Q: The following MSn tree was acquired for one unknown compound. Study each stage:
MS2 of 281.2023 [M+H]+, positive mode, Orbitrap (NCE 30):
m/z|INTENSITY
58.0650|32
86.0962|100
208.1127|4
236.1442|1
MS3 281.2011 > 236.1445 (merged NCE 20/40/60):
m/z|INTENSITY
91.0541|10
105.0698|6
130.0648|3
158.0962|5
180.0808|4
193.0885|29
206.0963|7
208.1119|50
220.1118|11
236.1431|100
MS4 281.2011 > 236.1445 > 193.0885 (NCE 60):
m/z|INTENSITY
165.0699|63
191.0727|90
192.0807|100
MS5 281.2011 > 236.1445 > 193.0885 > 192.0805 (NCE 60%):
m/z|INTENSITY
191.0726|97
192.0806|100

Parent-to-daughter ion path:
C19H25N2+ -(C2H7N)-> C17H18N+ -(C3H7)-> C14H11N+ -(H)-> C14H10N+
1. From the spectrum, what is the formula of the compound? C19H24N2
2. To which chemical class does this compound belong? Benzazepines / Dibenzazepines
3. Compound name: imipramine
4. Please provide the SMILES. c1cccc2c1CCc1ccccc1N2CCCN(C)C
